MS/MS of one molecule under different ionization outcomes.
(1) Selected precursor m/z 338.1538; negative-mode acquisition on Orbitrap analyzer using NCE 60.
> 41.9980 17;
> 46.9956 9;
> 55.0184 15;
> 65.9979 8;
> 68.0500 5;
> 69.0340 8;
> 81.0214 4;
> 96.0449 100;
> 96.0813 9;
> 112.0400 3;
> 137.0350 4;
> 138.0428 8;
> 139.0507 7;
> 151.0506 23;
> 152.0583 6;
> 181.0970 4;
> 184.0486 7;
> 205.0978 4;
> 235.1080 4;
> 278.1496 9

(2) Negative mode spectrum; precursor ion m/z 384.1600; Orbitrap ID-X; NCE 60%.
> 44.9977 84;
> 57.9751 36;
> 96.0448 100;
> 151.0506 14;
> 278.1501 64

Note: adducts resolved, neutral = 339.1611 from 338.1538 as [M-H]-; 339.1618 from 384.1600 as [M+HCOO]-.
Question: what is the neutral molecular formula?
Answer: C16H25N3O3S
Question: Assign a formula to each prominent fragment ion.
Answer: from the [M-H]- precursor, 151.0506 C7H7N2O2-; 96.0813 C6H10N-; 96.0449 C5H6NO-; 55.0184 C3H3O-; 41.9980 CNO-
Question: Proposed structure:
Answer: Cc1noc(C)c1C(=O)NCC1(N2CCSCC2)CCOCC1
